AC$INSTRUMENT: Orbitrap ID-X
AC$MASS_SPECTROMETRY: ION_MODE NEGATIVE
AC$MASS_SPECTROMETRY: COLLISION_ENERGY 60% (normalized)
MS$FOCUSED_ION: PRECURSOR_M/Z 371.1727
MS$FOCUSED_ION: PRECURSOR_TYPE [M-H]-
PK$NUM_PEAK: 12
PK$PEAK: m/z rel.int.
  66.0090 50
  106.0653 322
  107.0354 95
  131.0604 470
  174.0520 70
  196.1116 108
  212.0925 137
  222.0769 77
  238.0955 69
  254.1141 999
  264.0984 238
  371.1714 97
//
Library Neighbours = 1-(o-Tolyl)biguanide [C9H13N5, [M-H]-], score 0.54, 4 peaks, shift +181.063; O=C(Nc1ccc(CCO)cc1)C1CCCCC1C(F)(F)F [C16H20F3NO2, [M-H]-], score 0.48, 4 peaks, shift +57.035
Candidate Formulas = C15H28F3N2O3P (+2.7 ppm), C20H20N8 (-3.0 ppm), C12H21FN10O3 (+4.7 ppm); 37 CHNOPSFCl formulas within 5 ppm
Formula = C20H20N8
Fragments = 264.0984 C13H10N7-; 254.1141 C12H12N7-; 174.0520 C6H4N7-; 106.0653 C7H8N-
Groups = aniline nitrogen, benzene ring
Smiles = Cc1ccc(Nc2nc3c(N)nnc(N)c3nc2Nc2ccc(C)cc2)cc1
Name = GNF-Pf-285
